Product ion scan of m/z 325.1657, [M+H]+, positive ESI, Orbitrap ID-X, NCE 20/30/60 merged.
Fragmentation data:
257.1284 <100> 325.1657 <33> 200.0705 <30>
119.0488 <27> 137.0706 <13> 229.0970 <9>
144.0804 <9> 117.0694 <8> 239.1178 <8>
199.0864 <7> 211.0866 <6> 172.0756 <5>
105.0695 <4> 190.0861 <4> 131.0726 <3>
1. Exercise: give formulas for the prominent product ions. 257.1284 C15H17N2O2+, 200.0705 C12H10NO2+, 137.0706 C7H9N2O+
2. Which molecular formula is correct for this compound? C18H20N4O2
3. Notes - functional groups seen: amide; benzene ring; imidazole
4. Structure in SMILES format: Cc1ccc(-c2cc(CC(=O)NCCCn3ccnc3)no2)cc1
